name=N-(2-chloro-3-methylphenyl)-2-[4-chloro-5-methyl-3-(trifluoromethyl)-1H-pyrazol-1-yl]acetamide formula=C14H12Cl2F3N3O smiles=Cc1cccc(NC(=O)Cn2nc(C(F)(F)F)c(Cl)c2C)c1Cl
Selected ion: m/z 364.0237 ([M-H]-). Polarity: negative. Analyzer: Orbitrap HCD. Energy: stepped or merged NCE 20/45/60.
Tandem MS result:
68.9951	4
127.9901	4
161.0235	3
182.9932	41
197.0094	23
222.9887	8
227.0505	2
364.0247	100
